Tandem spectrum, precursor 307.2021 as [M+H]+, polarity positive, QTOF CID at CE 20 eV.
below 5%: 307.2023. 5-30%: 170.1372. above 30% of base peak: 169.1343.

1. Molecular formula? C17H26N2O3
2. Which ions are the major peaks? 169.1343 C9H17N2O+
3. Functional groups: amide; secondary amine; benzene ring; piperazine
4. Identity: 4-(2-ethoxyphenoxy)-1-(2-methylpiperazin-1-yl)butan-1-one
5. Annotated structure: CCOc1ccccc1OCCCC(=O)N1CCNCC1C
